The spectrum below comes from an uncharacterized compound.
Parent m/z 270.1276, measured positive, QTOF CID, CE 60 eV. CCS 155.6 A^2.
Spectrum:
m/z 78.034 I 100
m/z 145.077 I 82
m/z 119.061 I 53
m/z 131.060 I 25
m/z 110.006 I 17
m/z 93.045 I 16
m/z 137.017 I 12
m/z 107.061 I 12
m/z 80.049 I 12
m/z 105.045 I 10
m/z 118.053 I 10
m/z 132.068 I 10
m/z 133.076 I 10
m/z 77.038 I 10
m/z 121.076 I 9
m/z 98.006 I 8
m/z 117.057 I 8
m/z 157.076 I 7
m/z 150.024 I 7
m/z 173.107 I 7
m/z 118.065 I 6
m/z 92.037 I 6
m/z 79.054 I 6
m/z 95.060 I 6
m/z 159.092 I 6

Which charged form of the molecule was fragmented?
[M+H]+
Neutral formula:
C12H19N3O2S
Q: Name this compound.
2-(4-methylazepan-1-yl)pyridine-3-sulfonamide
Canonical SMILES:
CC1CCCN(c2ncccc2S(N)(=O)=O)CC1
